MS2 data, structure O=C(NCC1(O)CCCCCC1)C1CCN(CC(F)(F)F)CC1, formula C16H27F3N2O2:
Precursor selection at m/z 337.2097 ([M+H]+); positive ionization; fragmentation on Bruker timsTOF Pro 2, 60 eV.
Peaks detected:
81.070=12.4 = C6H9+
93.059=12.9
107.073=24.1 = C7H9N+
110.022=42.6 = C3H3F3N+
112.037=21.8 = C3H5F3N+
138.053=33.8 = C5H7F3N+
156.063=18.2
164.069=15.1 = C7H9F3N+
166.048=12.2 = C6H7F3NO+
166.085=100.0 = C7H11F3N+
176.069=60.1 = C8H9F3N+
194.079=26.5 = C8H11F3NO+
